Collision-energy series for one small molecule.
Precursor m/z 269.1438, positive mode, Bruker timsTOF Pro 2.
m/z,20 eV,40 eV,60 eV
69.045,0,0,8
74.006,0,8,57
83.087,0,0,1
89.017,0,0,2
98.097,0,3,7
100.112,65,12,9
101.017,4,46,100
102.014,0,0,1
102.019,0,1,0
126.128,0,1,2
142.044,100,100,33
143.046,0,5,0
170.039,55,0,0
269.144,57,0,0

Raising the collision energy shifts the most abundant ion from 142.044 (C5H8N3S+) to 101.017 (C3H5N2S+).
{"adduct": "[M+H]+", "fragments": "170.039 C6H8N3OS+; 142.044 C5H8N3S+; 101.017 C3H5N2S+; 100.112 C6H14N+", "formula": "C12H20N4OS", "smiles": "Cc1nsc(NC(C)C(=O)N2CCCCC2C)n1"}
